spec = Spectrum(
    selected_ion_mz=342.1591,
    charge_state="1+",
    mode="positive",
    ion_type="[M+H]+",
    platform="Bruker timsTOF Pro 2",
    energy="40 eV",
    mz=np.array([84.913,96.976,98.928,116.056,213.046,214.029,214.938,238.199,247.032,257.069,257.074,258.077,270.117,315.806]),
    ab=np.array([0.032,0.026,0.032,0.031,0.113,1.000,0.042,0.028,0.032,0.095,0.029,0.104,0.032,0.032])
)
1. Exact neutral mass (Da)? 341.1522
2. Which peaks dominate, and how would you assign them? 257.069 C9H13N4O3S+, 214.029 C7H8N3O3S+
3. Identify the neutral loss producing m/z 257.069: C5H11N
4. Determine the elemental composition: C14H23N5O3S
5. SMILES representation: O=S1(=O)c2cc(C(=O)N3CCN(CC)CC3C)nn2CCN1C
